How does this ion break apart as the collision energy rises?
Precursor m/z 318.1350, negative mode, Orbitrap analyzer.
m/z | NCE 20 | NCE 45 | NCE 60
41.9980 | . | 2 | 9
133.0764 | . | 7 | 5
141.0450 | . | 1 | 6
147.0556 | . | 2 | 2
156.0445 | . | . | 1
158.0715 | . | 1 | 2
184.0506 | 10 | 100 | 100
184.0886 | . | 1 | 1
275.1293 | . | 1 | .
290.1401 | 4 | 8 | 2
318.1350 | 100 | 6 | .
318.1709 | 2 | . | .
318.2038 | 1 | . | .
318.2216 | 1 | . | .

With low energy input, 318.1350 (C18H16N5O-) is the prominent product ion; with high energy input, 184.0506 (C10H6N3O-) is.
{"adduct": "[M-H]-", "fragments": "184.0506 C10H6N3O-", "formula": "C18H17N5O", "smiles": "O=C(Nc1cccc(-c2ccn[nH]2)c1)c1ncnc2c1CCCC2"}
